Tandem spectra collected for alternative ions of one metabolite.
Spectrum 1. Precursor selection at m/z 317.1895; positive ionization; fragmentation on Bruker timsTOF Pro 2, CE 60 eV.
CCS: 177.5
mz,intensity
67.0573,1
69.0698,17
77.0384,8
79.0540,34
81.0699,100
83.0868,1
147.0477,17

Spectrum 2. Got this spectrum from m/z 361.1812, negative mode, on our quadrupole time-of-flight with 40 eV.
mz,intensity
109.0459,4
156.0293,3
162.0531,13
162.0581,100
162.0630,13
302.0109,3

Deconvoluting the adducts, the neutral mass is 316.1822 from 317.1895 as [M+H]+, 316.1830 from 361.1812 as [M+HCOO]-.
{"formula": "C15H28N2O3S", "fragments": "from the [M+HCOO]- precursor, 162.0581 C6H12NO2S-", "smiles": "CC(C)(NC(=O)NCC1CCS(=O)(=O)CC1)C1CCCC1"}
